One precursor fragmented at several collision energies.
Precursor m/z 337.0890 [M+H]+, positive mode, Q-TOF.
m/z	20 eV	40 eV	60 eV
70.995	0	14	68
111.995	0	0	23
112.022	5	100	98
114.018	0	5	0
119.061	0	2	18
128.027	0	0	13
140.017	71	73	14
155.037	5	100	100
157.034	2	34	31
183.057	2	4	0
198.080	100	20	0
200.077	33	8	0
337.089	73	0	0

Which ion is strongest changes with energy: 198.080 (C9H13ClN3+) at the low end, 155.037 (C7H8ClN2+) at the high end.
Fragments: 198.080 C9H13ClN3+; 155.037 C7H8ClN2+; 140.017 C6H6NOS+; 119.061 C7H7N2+; 112.022 C5H6NS+; 111.995 C5H3ClN+
Formula: C15H17ClN4OS
Smiles: Cc1nc(CC(=O)N2CCN(c3ncccc3Cl)CC2)cs1
